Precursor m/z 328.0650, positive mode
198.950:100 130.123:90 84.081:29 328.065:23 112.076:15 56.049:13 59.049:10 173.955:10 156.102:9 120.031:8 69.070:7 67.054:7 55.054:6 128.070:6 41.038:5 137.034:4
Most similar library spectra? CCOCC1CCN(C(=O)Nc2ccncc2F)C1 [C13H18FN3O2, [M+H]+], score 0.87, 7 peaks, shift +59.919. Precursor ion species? [M+H]+. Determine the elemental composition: C13H18BrN3O2. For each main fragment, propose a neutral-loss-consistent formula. 198.950 C6H4BrN2O+, 156.102 C8H14NO2+, 130.123 C7H16NO+, 120.031 C6H4N2O+, 112.076 C6H10NO+, 84.081 C5H10N+, 59.049 C3H7O+, 56.049 C3H6N+. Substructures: urea; pyridine; pyrrolidine; aryl bromide. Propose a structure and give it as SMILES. CCOCC1CCN(C(=O)Nc2ccncc2Br)C1. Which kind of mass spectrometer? Orbitrap ID-X. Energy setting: merged NCE 20/30/60.
